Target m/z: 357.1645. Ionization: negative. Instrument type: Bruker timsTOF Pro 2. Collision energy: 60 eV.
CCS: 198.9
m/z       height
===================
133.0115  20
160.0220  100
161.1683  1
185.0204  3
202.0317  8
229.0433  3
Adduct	[M-H]-
Formula	C20H26N2O2S
Rdbe	9
Smiles	CCC(CC)C1CC(NC(=O)c2ccc(-c3cscn3)cc2)CCO1
